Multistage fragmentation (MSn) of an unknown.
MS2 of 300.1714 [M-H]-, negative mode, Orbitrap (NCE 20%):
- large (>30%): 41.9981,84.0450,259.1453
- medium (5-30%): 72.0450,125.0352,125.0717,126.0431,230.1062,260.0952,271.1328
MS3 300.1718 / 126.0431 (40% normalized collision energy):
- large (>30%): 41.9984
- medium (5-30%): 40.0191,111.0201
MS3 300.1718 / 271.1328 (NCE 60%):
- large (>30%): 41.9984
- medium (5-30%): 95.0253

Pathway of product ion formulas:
C17H22N3O2-, minus C12H16N gives C5H6N2O2-
C17H22N3O2-, minus C2H5 gives C15H17N3O2-
1. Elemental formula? C17H23N3O2
2. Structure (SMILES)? CCc1onc(C)c1NC(=O)NC(C)c1cc(C)cc(C)c1
